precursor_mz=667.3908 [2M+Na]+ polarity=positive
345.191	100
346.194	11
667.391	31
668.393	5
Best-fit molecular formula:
C16H26N4O3
Assigned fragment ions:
345.191 C16H26N4NaO3+
RDBE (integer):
6
Instrument:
Bruker timsTOF Pro 2
Collision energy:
20 eV
CCS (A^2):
268.9
